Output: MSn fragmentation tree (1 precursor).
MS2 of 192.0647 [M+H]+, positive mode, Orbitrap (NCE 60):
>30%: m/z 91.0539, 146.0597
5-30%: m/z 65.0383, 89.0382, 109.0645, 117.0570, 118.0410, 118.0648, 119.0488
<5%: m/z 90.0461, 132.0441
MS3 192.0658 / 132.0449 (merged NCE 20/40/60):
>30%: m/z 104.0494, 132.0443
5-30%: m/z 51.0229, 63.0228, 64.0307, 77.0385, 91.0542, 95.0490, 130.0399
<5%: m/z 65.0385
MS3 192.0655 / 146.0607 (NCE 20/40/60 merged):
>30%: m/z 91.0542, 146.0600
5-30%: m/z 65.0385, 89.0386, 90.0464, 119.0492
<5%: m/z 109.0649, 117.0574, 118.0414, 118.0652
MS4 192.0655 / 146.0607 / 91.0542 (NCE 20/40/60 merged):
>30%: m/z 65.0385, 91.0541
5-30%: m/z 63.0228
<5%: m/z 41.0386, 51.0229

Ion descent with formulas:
C10H10NO3+, minus C2H4O2 gives C8H6NO+
C10H10NO3+, minus CH2O2 gives C9H8NO+, minus C2HNO gives C7H7+
Formula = C10H9NO3
Smiles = O=C(O)CN1Cc2ccccc2C1=O
